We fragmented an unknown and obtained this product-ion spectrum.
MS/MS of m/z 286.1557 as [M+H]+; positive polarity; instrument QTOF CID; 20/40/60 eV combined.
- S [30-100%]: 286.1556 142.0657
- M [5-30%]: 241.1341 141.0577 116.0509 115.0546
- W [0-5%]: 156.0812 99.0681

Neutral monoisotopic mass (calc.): 285.1477. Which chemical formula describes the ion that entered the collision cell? C16H20N3O2+. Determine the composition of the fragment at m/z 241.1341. C15H17N2O+. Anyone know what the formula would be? C16H19N3O2. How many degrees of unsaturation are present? 9. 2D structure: O=C(N)C1C(C)OCCN1Cc1cccc2cccnc12.
